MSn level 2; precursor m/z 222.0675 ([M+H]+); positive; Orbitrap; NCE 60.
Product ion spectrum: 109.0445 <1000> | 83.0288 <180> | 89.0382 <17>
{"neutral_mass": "221.0601", "candidate_formulas": "C10H8FN3O2 (+0.8 ppm), C11H12NO2P (-1.5 ppm), C5H9ClFN7 (+4.6 ppm); 7 CHNOPSFCl formulas within 5 ppm", "formula": "C10H8FN3O2", "fragments": "109.0445 C7H6F+", "smiles": "O=C(O)c1cn(Cc2cccc(F)c2)nn1", "name": "1-(3-fluorobenzyl)-1H-1,2,3-triazole-4-carboxylic acid"}
